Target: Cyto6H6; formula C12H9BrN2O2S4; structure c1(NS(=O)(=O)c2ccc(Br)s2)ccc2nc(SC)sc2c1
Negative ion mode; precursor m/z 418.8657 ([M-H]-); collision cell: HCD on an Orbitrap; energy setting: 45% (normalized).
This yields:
259.9531 (100), 403.8415 (91, C11H5BrN2O2S4-), 339.8793 (90), 224.8675 (79, C4H2BrO2S2-), 160.9058 (56, C4H2BrS-), 312.8684 (46), 78.9183 (21, Br-), 57.9751 (17), 258.9452 (15), 94.9829 (12), 306.8994 (9), 280.8964 (8)
